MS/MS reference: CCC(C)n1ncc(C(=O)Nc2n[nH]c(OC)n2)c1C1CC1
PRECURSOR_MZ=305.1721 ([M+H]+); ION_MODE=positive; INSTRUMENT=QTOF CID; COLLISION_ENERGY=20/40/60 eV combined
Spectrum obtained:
80.050:12 107.061:38 135.056:38 163.123:5 191.118:100
Collision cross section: 265.4
